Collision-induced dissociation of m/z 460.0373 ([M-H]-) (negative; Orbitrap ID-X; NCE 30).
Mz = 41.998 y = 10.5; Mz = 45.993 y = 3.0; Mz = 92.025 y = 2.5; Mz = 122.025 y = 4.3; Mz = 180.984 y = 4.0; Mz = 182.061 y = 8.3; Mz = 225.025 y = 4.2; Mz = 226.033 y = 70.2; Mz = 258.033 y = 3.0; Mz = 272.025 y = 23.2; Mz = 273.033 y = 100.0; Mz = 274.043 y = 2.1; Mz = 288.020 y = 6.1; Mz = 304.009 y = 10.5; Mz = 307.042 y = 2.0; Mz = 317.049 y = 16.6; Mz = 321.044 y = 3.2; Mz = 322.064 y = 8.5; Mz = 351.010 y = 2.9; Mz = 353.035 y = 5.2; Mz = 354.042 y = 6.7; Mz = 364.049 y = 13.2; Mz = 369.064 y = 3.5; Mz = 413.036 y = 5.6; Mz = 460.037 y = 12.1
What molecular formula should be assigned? C18H15N5O6S2
How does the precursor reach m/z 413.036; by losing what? HNO2
Assign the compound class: Benzene and substituted derivatives / Benzenesulfonamides
Candidate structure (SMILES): COc1nccnc1NS(=O)(=O)c1ccc(NC(=O)C=Cc2ccc([N+](=O)[O-])s2)cc1
Compound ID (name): Necrosulfonamide
